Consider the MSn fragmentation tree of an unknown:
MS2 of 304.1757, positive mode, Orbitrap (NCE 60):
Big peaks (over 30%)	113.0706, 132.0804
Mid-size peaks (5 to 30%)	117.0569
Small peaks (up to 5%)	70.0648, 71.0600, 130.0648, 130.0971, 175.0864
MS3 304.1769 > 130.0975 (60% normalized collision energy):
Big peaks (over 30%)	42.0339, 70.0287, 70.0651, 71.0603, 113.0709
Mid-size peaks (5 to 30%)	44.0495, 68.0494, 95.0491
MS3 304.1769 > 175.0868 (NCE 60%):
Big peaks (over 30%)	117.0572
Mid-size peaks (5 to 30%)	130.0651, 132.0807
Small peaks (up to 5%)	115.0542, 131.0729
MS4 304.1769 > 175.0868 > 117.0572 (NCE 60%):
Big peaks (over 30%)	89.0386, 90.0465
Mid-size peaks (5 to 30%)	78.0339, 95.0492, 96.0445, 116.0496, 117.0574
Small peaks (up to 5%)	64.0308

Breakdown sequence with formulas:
C15H22N5O2+ -(C10H10N2O)-> C5H12N3O+
C15H22N5O2+ -(C5H11N3O)-> C10H11N2O+ -(C2H4NO)-> C8H7N+
1. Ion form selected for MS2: [M+H]+
2. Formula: C15H21N5O2
3. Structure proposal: O=C(NCCN1CCNC1=O)NC1CCCc2cccnc21
